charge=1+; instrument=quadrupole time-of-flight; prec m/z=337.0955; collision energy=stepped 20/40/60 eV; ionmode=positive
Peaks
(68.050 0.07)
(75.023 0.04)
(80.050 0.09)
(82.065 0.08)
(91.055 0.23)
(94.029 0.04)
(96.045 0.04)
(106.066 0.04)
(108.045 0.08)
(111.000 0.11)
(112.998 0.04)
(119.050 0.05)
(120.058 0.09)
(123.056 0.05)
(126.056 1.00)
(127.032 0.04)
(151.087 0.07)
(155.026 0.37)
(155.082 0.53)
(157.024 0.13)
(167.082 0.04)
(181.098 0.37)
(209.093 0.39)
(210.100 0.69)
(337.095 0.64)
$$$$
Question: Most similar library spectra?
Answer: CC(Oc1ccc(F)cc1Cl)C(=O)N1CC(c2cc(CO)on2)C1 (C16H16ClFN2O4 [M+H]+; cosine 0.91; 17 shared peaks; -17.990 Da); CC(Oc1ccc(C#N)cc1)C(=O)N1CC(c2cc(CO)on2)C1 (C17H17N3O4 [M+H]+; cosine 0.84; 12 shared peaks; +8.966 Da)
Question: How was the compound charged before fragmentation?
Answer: [M+H]+
Question: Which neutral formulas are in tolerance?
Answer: C12H18FN2O6P (-1.3 ppm), C16H17ClN2O4 (+1.6 ppm), C8H15F3N4O7 (-3.2 ppm), C8H22FN4O3PS2 (+8.1 ppm); 95 CHNOPSFCl formulas within 10 ppm
Question: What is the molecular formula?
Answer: C16H17ClN2O4
Question: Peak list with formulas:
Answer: 210.100 C10H14N2O3+, 155.082 C7H11N2O2+, 126.056 C6H8NO2+
Question: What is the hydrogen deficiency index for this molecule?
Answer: 9
Question: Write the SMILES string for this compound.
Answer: CC(Oc1ccccc1Cl)C(=O)N1CC(c2cc(CO)on2)C1
